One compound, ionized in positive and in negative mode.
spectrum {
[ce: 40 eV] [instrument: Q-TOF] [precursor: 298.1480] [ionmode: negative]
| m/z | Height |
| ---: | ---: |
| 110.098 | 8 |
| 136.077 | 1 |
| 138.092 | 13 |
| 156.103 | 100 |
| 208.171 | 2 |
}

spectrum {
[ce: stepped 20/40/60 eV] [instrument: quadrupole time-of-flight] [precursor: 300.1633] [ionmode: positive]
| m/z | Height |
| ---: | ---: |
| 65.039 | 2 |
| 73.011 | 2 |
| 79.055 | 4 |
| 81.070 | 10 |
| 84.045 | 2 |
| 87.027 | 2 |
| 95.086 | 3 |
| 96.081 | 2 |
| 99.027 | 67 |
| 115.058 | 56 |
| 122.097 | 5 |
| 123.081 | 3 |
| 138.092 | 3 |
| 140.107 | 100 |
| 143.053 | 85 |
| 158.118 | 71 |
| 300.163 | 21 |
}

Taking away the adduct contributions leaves 299.1553 from 298.1480 as [M-H]-, 299.1560 from 300.1633 as [M+H]+.
{"formula": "C15H25NO3S", "fragments": "from the [M-H]- precursor, 156.103 C8H14NO2-; 138.092 C8H12NO-; 110.098 C7H12N-", "smiles": "O=C(O)CCC1CCCCN1C(=O)CC1CCSCC1"}
